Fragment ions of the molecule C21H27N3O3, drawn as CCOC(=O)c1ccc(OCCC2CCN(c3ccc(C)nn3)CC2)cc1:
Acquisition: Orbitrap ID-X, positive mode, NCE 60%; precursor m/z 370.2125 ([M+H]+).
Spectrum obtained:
ABUNDANT (over 30%): 204.1495 [C12H18N3+] 122.0711 [C6H8N3+] | LESS ABUNDANT (5 to 30%): 176.1182 [C10H14N3+] 162.1024 [C9H12N3+] 148.0868 [C8H10N3+] 136.0868 [C7H10N3+] 135.0790 [C7H9N3+] 134.0712 [C7H8N3+] 122.0834 112.1120 [C7H14N+] 95.0603 [C5H7N2+] 82.0650 [C5H8N+] | LOW ABUNDANCE (up to 5%): 190.1338 [C11H16N3+] 150.1024 [C8H12N3+] 123.0790 [C6H9N3+] 121.0759 [C7H9N2+] 110.0712 [C5H8N3+] 109.0633 [C5H7N3+] 108.0680 94.0525 [C5H6N2+]
